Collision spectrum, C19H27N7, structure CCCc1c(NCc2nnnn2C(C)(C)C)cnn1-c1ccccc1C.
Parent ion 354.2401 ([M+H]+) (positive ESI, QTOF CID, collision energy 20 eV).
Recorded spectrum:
+++ over 30%: 228.1503	354.2404. ++ 5 to 30%: 298.1777. + up to 5%: 255.1604.
Ion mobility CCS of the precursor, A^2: 190.5
